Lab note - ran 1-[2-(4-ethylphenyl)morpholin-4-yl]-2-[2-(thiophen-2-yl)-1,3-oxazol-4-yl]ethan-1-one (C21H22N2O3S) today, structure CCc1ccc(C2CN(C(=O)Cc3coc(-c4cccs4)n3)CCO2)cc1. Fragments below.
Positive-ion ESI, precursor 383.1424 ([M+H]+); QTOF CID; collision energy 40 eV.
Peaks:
365.132;29 [C21H21N2O2S+], 192.139;100 [C12H18NO+], 192.012;25 [C9H6NO2S+], 174.128;26 [C12H16N+], 164.017;42 [C8H6NOS+], 136.022;30 [C7H6NS+], 110.991;43, 109.011;49
CCS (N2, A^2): 199.5
